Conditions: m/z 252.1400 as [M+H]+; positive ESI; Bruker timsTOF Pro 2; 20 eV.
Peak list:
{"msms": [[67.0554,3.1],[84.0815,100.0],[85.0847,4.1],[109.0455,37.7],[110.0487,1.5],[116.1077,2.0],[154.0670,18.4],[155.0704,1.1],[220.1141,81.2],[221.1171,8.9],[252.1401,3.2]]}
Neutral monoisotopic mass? 251.1322. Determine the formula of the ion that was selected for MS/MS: C14H19FNO2+. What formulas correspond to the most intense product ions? 220.1141 C13H15FNO+; 154.0670 C8H9FNO+; 109.0455 C7H6F+; 84.0815 C5H10N+; 67.0554 C5H7+. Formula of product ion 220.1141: C13H15FNO+. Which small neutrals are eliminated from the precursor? CH4O (methanol) to 220.1141. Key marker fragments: 109.0455 = fluorobenzyl. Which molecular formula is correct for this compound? C14H18FNO2. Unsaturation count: 6. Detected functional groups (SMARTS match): amide; methoxy; benzene ring; aryl fluoride. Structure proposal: COCC1CCC1NC(=O)Cc1cccc(F)c1. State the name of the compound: 2-(3-fluorophenyl)-N-[(1R,2S)-2-(methoxymethyl)cyclobutyl]acetamide.
